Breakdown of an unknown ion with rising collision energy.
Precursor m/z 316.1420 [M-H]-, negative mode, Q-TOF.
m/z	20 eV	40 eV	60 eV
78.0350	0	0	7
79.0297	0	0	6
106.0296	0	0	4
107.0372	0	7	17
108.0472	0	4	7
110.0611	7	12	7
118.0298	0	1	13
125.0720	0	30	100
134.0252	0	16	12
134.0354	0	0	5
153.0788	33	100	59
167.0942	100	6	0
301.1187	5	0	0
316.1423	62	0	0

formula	C15H19N5O3
name	N-(4-methoxyphenyl)-2-[5-(oxan-4-yl)-1H-1,2,3,4-tetrazol-1-yl]acetamide
smiles	COc1ccc(NC(=O)Cn2nnnc2C2CCOCC2)cc1
